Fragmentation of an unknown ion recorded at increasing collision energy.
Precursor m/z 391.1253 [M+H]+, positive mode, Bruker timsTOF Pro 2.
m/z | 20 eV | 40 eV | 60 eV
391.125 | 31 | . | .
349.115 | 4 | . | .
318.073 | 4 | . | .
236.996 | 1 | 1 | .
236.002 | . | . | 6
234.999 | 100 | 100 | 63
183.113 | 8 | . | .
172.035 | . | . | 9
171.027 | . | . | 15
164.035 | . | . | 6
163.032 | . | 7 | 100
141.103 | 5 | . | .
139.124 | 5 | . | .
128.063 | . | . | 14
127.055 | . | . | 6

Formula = C20H23ClN2O2S
Smiles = CC(=O)N(C)C1CCN(C(=O)c2cc(C)c(-c3cccc(Cl)c3)s2)CC1
